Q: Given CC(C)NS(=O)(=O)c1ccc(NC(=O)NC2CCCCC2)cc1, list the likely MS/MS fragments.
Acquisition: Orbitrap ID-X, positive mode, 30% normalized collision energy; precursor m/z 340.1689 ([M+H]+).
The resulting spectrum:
| m/z | rel. int. | ion |
|---|---|---|
| 58.065 | 6 | C3H8N+ |
| 83.085 | 9 | C6H11+ |
| 92.049 | 6 | C6H6N+ |
| 93.057 | 12 | C6H7N+ |
| 94.065 | 16 | C6H8N+ |
| 108.044 | 13 | C6H6NO+ |
| 134.096 | 6 |  |
| 137.071 | 14 | C7H9N2O+ |
| 156.011 | 97 | C6H6NO2S+ |
| 199.017 | 100 | C7H7N2O3S+ |
| 215.085 | 18 | C9H15N2O2S+ |
| 216.044 | 45 | C7H10N3O3S+ |
| 258.091 | 25 | C10H16N3O3S+ |
| 281.095 | 29 | C13H17N2O3S+ |
| 298.122 | 8 | C13H20N3O3S+ |
| 340.168 | 71 | C16H26N3O3S+ |
